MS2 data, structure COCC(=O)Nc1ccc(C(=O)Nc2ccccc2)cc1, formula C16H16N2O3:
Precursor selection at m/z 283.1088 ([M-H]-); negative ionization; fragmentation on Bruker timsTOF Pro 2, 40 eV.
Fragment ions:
S (>30%): 92.049 [C6H6N-]
M (5-30%): 118.028 [C7H4NO-] / 164.071 [C9H10NO2-] / 195.067 [C13H9NO-] / 211.088 [C13H11N2O-] / 211.100 / 283.108 [C16H15N2O3-]
Ion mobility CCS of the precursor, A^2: 173.7
